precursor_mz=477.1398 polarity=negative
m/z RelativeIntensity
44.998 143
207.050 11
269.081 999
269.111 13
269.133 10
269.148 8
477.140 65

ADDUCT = [M+HCOO]-
NEUTRAL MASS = 432.1420
FORMULA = C22H24O9
PRECURSOR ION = C23H25O11-
FRAGMENTS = 269.081 C16H13O4-, 44.998 CHO2-
GROUPS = ketone; alcohol; methoxy; glycoside; benzene ring
SMILES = COc1cc(OC2OC(CO)C(O)C(O)C2O)cc2c1C(=O)CC(c1ccccc1)O2
NAME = 5-MethoxyPinocembroside
INSTRUMENT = Orbitrap ID-X
COLLISION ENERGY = NCE 15%
